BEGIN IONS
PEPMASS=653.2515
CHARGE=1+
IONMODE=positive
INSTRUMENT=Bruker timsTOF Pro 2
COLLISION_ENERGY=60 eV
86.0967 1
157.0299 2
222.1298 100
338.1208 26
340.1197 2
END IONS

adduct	[2M+Na]+
formula	C15H22FNO3S
smiles	CCN(C(=O)Cc1cccc(F)c1)C(C)CS(=O)(=O)CC
name	N-[1-(ethanesulfonyl)propan-2-yl]-N-ethyl-2-(3-fluorophenyl)acetamide
